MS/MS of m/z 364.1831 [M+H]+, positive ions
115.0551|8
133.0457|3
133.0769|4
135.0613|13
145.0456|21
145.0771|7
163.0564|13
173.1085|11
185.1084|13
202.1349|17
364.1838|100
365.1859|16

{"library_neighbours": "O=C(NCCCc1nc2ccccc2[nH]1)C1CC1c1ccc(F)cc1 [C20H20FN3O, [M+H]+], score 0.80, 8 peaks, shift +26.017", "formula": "C22H22FN3O", "fragments": "163.0564 C10H8FO+; 145.0456 C10H6F+; 135.0613 C9H8F+", "smiles": "c1(C2CC2C(=O)N2CCCC(c3nc4ccccc4[nH]3)C2)ccc(F)cc1", "instrument": "Bruker timsTOF Pro 2", "collision_energy": "stepped 20/40/60 eV", "ccs": "188.6"}
